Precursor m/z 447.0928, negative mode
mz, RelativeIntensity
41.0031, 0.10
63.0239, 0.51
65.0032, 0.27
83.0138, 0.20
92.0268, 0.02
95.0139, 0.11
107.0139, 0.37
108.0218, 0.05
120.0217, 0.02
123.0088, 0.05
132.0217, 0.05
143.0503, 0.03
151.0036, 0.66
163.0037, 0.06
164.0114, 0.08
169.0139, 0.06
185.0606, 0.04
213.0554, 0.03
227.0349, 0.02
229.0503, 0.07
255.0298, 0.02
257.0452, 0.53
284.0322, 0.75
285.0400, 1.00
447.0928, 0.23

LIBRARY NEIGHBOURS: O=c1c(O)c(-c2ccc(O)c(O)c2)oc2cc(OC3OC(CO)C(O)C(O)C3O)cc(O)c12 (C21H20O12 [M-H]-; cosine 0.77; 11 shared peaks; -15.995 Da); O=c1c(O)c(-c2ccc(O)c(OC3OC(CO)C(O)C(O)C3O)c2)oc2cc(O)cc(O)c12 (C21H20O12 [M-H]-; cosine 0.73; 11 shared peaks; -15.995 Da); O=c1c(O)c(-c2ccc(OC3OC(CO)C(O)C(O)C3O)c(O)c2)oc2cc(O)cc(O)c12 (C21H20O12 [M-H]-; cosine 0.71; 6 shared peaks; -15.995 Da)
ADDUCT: [M-H]-
CANDIDATE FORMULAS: C21H20O11 (-1.1 ppm), C16H24Cl2F2N2O6 (+4.7 ppm), C17H21F5O6S (+4.9 ppm); 173 CHNOPSFCl formulas within 5 ppm
FORMULA: C21H20O11
CLASS: Phenylpropanoids and polyketides > Flavonoids > Flavonoid glycosides
NP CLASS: Shikimates and Phenylpropanoids > Flavonoids
SMILES: O=c1c(O)c(-c2ccc(O)cc2)oc2cc(OC3OC(CO)C(O)C(O)C3O)cc(O)c12
REPORTED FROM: Sedum sarmentosum, Maclura pomifera, Maclura cochinchinensis, Wisteria floribunda and others
INSTRUMENT: Orbitrap ID-X, MSn scans merged into one pseudo-MS2
COLLISION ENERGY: stepped or merged NCE 20/40/45/60
